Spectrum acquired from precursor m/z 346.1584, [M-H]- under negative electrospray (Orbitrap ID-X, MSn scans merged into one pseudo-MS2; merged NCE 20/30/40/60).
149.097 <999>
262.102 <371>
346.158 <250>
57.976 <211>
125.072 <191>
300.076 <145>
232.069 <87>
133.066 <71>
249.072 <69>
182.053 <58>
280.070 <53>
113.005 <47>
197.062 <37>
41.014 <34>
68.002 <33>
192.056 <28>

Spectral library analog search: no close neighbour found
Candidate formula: C18H25N3O2S
Any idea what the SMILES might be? CCCCC(=O)Nc1nnc(COc2ccc(C(C)(C)C)cc2)s1
